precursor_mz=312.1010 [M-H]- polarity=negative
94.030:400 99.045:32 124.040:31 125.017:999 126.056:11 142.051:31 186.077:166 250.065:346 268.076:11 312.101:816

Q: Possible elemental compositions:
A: C15H20ClNO4 (+0.6 ppm), C10H21Cl2N5O2 (+3.3 ppm), C12H17FN5O2P (-6.7 ppm); 44 CHNOPSFCl formulas within 10 ppm
Q: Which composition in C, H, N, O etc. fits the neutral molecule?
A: C15H20ClNO4
Q: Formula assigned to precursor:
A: C15H19ClNO4-
Q: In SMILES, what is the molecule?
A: O=C(Cc1ccc(Cl)cc1)NCC1(OCCO)CCOC1
Q: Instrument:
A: Bruker timsTOF Pro 2
Q: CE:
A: 20 eV
Q: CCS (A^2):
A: 182.7
